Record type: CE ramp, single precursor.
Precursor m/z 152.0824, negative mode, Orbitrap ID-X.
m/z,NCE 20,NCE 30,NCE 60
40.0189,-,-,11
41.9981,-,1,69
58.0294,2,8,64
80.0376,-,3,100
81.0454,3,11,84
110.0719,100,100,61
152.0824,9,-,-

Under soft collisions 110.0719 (C5H8N3-) leads; under hard collisions 80.0376 (C4H4N2-) leads.
1. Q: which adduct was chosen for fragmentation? [M-H]-
2. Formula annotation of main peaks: 110.0719 C5H8N3-; 81.0454 C4H5N2-; 80.0376 C4H4N2-; 58.0294 C2H4NO-; 41.9981 CNO-; 40.0189 C2H2N-
3. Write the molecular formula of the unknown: C7H11N3O
4. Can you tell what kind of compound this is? Organic acids and derivatives > Carboxylic acids and derivatives > Carboxylic acid derivatives
5. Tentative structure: N(CCc1cnc[nH]1)C(C)=O
6. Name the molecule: N-Acetylhistamine
7. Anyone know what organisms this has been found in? Spinacia oleracea, Caenorhabditis elegans
